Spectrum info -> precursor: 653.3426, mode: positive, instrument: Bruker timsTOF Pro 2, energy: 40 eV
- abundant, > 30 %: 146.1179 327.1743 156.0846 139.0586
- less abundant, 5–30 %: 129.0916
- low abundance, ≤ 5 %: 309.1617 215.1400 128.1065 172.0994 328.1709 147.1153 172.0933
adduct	[2M+H]+
neutral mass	326.1664
formula	C16H26N2O3S
precursor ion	C32H53N4O6S2+
rdbe	5
groups	alcohol; urea; thiophene
smiles	Cc1ccc(CC(C)NC(=O)NCC2(CO)CCOCC2)s1
